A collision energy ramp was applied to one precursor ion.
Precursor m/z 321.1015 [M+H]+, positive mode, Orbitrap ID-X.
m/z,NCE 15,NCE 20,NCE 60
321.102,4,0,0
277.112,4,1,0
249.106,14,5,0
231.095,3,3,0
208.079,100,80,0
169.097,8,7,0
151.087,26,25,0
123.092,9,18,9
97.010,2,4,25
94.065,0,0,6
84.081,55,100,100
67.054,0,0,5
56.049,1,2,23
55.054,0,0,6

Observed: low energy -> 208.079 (C11H14NOS+) base peak; high energy -> 84.081 (C5H10N+) base peak.
{"fragments": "208.079 C11H14NOS+; 97.010 C5H5S+; 84.081 C5H10N+; 56.049 C3H6N+", "formula": "C14H16N4O3S", "smiles": "O=C(O)c1cn(C2CCCN(C(=O)Cc3ccsc3)C2)nn1"}
